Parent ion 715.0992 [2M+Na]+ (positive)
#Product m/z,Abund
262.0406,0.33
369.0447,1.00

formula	C12H12F2N4O4S
rdbe	8
instrument	Bruker timsTOF Pro 2
collision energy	60 eV
ccs	236.7
